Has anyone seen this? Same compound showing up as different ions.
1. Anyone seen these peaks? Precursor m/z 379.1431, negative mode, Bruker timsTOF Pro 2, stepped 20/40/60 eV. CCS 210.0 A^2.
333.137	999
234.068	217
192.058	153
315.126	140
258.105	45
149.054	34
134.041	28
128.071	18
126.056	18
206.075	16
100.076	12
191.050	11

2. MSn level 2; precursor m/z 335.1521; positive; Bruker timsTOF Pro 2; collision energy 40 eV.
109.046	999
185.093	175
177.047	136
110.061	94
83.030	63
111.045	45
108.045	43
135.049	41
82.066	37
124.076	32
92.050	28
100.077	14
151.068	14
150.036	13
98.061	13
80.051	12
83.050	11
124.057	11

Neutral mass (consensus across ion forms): 334.1449 from 379.1431 as [M+HCOO]-, 334.1448 from 335.1521 as [M+H]+
Formula	C16H19FN4O3
Fragments	from the [M+HCOO]- precursor, 333.137 C16H18FN4O3-; 315.126 C16H16FN4O2-; 258.105 C14H13FN3O-; 234.068 C11H9FN3O2-; 192.058 C9H7FN3O-
Smiles	C(c1ccc(F)cc1)c1noc(N2CC(O)C(CC(=O)NC)C2)n1
